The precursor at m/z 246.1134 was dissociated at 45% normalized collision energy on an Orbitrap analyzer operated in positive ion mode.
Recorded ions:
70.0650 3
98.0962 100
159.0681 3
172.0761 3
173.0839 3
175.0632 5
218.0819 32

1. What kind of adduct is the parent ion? [M]+
2. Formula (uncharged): C14H16NO3+
